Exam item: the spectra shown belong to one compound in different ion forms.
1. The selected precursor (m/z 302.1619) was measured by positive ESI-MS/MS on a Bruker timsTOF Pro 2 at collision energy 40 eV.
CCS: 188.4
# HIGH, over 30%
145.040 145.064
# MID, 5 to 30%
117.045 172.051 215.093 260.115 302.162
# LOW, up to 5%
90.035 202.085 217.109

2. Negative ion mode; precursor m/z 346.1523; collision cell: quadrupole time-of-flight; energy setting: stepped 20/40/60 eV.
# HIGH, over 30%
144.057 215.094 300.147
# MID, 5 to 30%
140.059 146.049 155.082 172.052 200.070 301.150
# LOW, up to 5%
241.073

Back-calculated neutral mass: 301.1546 from 302.1619 as [M+H]+, 301.1541 from 346.1523 as [M+HCOO]-.
Formula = C15H19N5O2
Fragments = from the [M+H]+ precursor, 260.115 C12H14N5O2+, 217.109 C11H13N4O+, 215.093 C11H11N4O+, 202.085 C12H12NO2+, 172.051 C9H6N3O+
Smiles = CC(C)NC(=O)CN(C)C(=O)c1ccc(-n2cncn2)cc1
